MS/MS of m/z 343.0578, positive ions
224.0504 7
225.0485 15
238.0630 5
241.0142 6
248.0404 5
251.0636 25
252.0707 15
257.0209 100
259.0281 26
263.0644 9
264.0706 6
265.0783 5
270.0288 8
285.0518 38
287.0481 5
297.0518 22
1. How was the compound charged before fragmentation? [M+H]+
2. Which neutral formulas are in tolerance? C17H14N2O2S2 (+2.5 ppm), C16H10F4O4 (-2.9 ppm), C12H16ClFO8 (-3.7 ppm), C15H11N4O4P (-3.7 ppm); 130 CHNOPSFCl formulas within 10 ppm
3. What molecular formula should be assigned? C17H14N2O2S2
4. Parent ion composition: C17H15N2O2S2+
5. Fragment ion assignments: 297.0518 C16H13N2S2+; 285.0518 C15H13N2S2+; 270.0288 C14H10N2S2+; 257.0209 C13H9N2S2+; 225.0485 C13H9N2S+
6. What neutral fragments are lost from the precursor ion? CH2O2 (formic acid (or H2O + CO)) to 297.0518
7. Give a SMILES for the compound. Cc1ccc(-c2csc3ncnc(SC4CCOC4=O)c23)cc1
8. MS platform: Bruker timsTOF Pro 2
9. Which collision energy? 40 eV
10. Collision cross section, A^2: 173.8
